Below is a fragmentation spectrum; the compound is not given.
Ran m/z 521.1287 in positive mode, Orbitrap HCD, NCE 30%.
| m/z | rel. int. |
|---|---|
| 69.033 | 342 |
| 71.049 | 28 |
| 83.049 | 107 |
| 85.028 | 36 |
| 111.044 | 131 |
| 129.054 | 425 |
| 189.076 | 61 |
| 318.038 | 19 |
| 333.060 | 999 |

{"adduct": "[M+H]+", "formula": "C24H24O13", "smiles": "COc1c(O)cc(-c2oc3cc(O)cc(O)c3c(=O)c2OC2OC(C)C(OC(C)=O)C(O)C2O)cc1O", "reported_from": "Syzygium cumini"}
